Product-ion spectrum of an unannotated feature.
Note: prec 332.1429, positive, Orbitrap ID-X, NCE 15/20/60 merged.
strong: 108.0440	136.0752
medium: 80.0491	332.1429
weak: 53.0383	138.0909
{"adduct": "[M+H]+", "formula": "C17H21N3O2S", "smiles": "CCn1cc(CN2CCN(C(=O)c3cccs3)CC2)ccc1=O", "name": "1-ETHYL-5-{[4-(THIOPHENE-2-CARBONYL)PIPERAZIN-1-YL]METHYL}-1,2-DIHYDROPYRIDIN-2-ONE"}
